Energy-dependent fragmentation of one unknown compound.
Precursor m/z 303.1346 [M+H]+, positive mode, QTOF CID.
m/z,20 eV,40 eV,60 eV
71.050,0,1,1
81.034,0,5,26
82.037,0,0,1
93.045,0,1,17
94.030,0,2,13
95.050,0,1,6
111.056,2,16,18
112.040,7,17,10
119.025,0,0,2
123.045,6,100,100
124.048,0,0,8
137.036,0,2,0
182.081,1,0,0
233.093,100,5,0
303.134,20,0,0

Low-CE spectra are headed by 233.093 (C12H13N2O3+); high-CE spectra are headed by 123.045 (C7H7O2+).
- What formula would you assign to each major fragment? 233.093 C12H13N2O3+; 123.045 C7H7O2+; 111.056 C5H7N2O+; 94.030 C5H4NO+; 93.045 C5H5N2+; 81.034 C5H5O+
- Formula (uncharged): C16H18N2O4
- Which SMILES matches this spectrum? Cc1cc(C(=O)Nc2ccnc(OC3CCOC3)c2)c(C)o1
- Name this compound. 2,5-dimethyl-N-[2-(oxolan-3-yloxy)pyridin-4-yl]furan-3-carboxamide
